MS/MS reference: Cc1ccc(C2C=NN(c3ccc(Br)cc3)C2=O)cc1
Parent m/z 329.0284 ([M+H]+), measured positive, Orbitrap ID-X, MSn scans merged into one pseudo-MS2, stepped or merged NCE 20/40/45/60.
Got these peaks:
MAJOR, 30-100%: 329.0276 [C16H14BrN2O+] / 194.0963 [C14H12N+] / 158.0598 [C10H8NO+] / 132.0805 [C9H10N+] / 130.0650 [C9H8N+] / 117.0572 [C8H7N+] / 103.0541 [C8H7+]
MODERATE, 5-30%: 250.1099 [C16H14N2O+] / 105.0697 [C8H9+] / 90.0462 [C7H6+] / 89.0384 [C7H5+] / 77.0385 [C6H5+]
